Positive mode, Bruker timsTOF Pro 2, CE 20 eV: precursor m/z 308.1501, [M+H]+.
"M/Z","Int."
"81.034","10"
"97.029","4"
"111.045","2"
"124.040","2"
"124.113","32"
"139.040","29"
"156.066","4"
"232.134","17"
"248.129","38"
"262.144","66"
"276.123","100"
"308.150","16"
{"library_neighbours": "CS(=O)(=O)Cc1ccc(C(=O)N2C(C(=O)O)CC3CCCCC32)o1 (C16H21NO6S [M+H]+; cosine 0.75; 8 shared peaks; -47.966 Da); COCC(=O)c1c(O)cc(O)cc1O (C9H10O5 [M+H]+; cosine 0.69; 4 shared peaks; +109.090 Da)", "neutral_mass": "307.1420", "candidate_formulas": "C9H21N7O3S (+0.5 ppm), C9H19ClFN9 (-2.5 ppm), C16H21NO5 (+2.8 ppm), C14H26FNOS2 (-3.8 ppm), C9H18FN7O4 (+7.8 ppm); 23 CHNOPSFCl formulas within 10 ppm", "formula": "C16H21NO5", "fragments": "276.123 C15H18NO4+, 262.144 C15H20NO3+, 248.129 C14H18NO3+, 232.134 C14H18NO2+, 156.066 C7H10NO3+, 139.040 C7H7O3+, 124.113 C8H14N+, 81.034 C5H5O+", "groups": "carboxylic acid, amide, methoxy, pyrrolidine, furan", "smiles": "COCc1ccc(C(=O)N2C(C(=O)O)CC3CCCCC32)o1"}
